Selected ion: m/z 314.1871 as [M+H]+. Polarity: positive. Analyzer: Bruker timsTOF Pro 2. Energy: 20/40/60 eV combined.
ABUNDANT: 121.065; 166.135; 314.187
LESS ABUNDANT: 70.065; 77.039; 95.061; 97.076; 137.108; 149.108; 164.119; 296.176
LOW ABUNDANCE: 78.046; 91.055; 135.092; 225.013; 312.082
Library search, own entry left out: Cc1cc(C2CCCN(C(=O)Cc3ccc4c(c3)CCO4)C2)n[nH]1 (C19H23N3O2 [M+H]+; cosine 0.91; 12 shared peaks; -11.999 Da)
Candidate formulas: C18H23N3O2 (+2.5 ppm), C11H20FN9O (+7.5 ppm), C11H28FN5S2 (+9.0 ppm); 25 CHNOPSFCl formulas within 10 ppm
State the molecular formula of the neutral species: C18H23N3O2
Can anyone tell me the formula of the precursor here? C18H24N3O2+
What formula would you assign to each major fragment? 166.135 C9H16N3+, 137.108 C8H13N2+, 121.065 C8H9O+, 97.076 C5H9N2+, 95.061 C5H7N2+
Any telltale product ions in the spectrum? 121.065 = methoxybenzyl; 91.055 = benzyl/tropylium; 77.039 = phenyl
Structure, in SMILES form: COc1ccc(CC(=O)N2CCCC(c3cc(C)[nH]n3)C2)cc1
Name: 2-(4-methoxyphenyl)-1-[3-(5-methyl-1H-pyrazol-3-yl)piperidin-1-yl]ethan-1-one
